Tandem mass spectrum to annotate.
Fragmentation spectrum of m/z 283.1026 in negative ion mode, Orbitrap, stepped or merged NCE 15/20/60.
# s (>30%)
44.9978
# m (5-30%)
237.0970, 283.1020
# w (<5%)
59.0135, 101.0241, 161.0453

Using [M+HCOO]-, the arithmetic 283.1026 - 44.9982 gives 238.1044 Da for M.
5 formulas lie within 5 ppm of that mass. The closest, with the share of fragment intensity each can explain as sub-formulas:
C8H13F3N4O +1.1 ppm, 100%
C10H17ClF2N2 -1.8 ppm, 96%
C9H18O7 -3.6 ppm, 100%
Rather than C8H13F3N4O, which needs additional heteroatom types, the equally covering C9H18O7 is selected (-3.6 ppm, RDBE 1).
Fragment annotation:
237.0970 C9H17O7-, loss of formic acid from the adduct (CH2O2)
161.0453 C6H9O5-, loss of C4H10O4
44.9978 CHO2-, loss of C9H18O7
Substructures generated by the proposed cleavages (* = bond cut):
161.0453 *C1OC(CO)C(O)C(O)C1O
Compound: 2-Hydroxypropyl beta-D-glucopyranoside. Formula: C9H18O7. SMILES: CC(O)COC1OC(CO)C(O)C(O)C1O.
Class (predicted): Organic oxygen compounds / Organooxygen compounds
